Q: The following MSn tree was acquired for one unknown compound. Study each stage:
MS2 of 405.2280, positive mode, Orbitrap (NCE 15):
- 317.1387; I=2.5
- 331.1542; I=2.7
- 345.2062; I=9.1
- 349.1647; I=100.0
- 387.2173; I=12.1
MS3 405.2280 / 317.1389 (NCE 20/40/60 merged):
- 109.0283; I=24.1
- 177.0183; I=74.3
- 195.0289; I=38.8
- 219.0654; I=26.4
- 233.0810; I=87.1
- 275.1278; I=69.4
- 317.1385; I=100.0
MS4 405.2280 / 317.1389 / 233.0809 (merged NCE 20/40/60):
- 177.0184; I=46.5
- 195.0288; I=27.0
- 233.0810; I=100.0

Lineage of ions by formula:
C23H33O6+, minus C5H12O gives C18H21O5+, minus C5H8O gives C13H13O4+
Adduct: [M+H]+
Empirical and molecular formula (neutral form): C23H32O6
Assigned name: 3-[5-hydroxy-7-methoxy-2,3-dimethyl-6-(3-methylbut-2-enyl)-4-oxo-2,3-dihydrochromen-8-yl]hexanoic acid
Which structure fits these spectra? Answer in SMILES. CCCC(CC(=O)O)c1c(OC)c(CC=C(C)C)c(O)c2c1OC(C)C(C)C2=O
